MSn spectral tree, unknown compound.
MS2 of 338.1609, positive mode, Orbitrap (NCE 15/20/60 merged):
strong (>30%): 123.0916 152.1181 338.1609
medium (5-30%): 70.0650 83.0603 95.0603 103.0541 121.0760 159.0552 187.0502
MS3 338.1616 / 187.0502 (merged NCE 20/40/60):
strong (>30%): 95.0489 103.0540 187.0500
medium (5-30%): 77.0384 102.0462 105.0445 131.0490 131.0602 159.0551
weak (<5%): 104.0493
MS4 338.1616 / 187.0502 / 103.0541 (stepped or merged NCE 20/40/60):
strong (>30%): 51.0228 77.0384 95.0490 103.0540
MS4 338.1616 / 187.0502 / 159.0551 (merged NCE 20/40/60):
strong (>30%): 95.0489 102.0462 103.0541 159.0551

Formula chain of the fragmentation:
C18H20N5O2+, minus C8H13N3 gives C10H7N2O2+, minus CO gives C9H7N2O+
By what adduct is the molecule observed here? [M+H]+. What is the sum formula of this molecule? C18H19N5O2. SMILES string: Cn1ccnc1C1CCN(C(=O)Cc2n[nH]c(=O)c3ccccc23)C1.
